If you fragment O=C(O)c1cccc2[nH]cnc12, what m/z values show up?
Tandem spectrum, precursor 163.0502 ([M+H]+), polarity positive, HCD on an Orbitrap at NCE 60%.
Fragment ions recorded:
strong (>30%): 90.0336 117.0445 [C7H5N2+]
medium (5-30%): 63.0227 135.0552 [C7H7N2O+] 163.0503 [C8H7N2O2+]
weak (<5%): 81.0332 107.0602
